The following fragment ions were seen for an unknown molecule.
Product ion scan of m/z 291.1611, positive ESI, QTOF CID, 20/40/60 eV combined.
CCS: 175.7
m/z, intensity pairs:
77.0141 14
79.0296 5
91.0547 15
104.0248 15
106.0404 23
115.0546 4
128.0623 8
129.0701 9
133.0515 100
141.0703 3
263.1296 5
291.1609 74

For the [M+H]+ case the neutral comes to 291.1611 - 1.0073 = 290.1538 Da.
A 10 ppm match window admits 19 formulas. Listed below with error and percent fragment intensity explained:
C15H19FN4O -1.6 ppm, 100%
C18H18N4 +2.3 ppm, 100%
C8H16F2N10 +3.7 ppm, 43%
C15H22N4S -9.3 ppm, 98%
Coverage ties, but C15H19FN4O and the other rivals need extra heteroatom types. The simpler C18H18N4 is right (+2.3 ppm; RDBE 12).
With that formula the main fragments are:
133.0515 C6H5N4+, loss of C12H14
106.0404 C5H4N3+, loss of C13H15N
104.0248 C5H2N3+, loss of C13H17N
91.0547 C7H7+, loss of C11H12N4; benzyl/tropylium
77.0141 C4HN2+, loss of C14H18N2
Which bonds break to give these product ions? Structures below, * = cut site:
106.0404 *c1cncc(C#N)n1
104.0248 *c1cncc(C#N)n1
91.0547 *C(*)c1ccccc1
77.0141 *c1cncc(*)n1
Conclusion: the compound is N#Cc1cncc(N2CC(c3ccccc3)C3(CCC3)C2)n1, formula C18H18N4.
